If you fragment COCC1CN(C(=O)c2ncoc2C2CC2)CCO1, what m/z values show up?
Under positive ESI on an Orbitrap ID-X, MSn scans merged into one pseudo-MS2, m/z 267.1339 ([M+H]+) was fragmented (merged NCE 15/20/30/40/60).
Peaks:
+++ 30-100%: 53.0385 [C4H5+] 80.0494 [C5H6N+] 108.0443 [C6H6NO+] 154.0498 179.0816 [C9H11N2O2+] 267.1340 [C13H19N2O4+]. ++ 5-30%: 135.0553 [C7H7N2O+] 136.0393 [C7H6NO2+].
